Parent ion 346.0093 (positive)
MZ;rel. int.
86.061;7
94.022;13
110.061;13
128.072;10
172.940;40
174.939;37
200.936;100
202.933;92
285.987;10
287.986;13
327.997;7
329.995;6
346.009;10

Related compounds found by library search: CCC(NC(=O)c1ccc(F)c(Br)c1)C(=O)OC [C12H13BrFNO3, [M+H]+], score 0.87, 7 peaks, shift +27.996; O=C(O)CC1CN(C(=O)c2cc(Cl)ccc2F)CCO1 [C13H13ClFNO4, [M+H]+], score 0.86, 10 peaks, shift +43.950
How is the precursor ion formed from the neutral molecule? [M+H]+
What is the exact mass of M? 345.0012
Which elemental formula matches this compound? C13H13BrFNO4
Report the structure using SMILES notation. O=C(O)CC1CN(C(=O)c2ccc(Br)c(F)c2)CCO1
Instrument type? Bruker timsTOF Pro 2
Which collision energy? 20/40/60 eV combined
CCS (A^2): 165.3
